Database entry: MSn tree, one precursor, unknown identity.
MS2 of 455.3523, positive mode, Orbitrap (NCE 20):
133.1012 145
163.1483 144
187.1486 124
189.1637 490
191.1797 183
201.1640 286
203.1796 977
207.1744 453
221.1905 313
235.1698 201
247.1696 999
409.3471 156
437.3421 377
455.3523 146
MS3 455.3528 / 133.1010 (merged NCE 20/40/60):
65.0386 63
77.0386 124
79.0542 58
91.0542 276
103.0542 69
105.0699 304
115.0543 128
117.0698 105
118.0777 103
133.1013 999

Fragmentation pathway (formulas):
C30H47O3+, minus C20H34O3 gives C10H13+
PRECURSOR_TYPE: [M+H]+
Proposed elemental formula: C30H46O3
Predicted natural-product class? Terpenoids / Triterpenoids
Structure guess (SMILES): C1(C)C(C)CCC23CCC4(C)C5(C)CCC6C(C)(C)C(O)CCC6(C)C5C=CC4(OC2=O)C13
Identify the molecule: 3-Hydroxy-11-ursen-28,13-olide
Reported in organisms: Eucalyptus tereticornis, Eucalyptus camaldulensis
